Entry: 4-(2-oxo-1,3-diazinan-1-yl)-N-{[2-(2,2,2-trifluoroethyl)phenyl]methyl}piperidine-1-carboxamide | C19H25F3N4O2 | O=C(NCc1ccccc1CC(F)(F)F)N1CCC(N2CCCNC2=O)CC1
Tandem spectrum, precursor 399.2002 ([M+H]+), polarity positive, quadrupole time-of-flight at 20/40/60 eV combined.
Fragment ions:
DOMINANT [over 30%]: [101.0717 [C4H9N2O+],139.0875,210.1244 [C10H16N3O2+],399.2013 [C19H26F3N4O2+]]
INTERMEDIATE [5 to 30%]: [84.0810 [C5H10N+],167.1187,182.0931 [C8H12N3O2+],184.1452 [C9H18N3O+]]
MINOR [up to 5%]: [133.0456,153.0515 [C9H7F2+],173.0582 [C9H8F3+]]
